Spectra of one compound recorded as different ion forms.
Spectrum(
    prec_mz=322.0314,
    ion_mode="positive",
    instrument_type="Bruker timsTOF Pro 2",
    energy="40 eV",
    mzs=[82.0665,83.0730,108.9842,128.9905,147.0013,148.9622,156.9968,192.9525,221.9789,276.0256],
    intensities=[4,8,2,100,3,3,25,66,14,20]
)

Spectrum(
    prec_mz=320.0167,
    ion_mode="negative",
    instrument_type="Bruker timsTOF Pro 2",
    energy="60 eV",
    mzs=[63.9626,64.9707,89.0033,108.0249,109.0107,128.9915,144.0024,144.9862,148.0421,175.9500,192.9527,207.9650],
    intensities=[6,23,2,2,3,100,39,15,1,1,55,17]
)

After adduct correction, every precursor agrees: 321.0241 from 322.0314 as [M+H]+; 321.0240 from 320.0167 as [M-H]-.
Q: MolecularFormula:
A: C12H13ClFNO4S
Q: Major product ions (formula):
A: from the [M+H]+ precursor, 276.0256 C11H12ClFNO2S+; 221.9789 C7H6ClFNO2S+; 192.9525 C6H3ClFO2S+; 128.9905 C6H3ClF+; 83.0730 C5H9N+
Q: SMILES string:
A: O=C(O)C1CCCN(S(=O)(=O)c2cc(F)cc(Cl)c2)C1
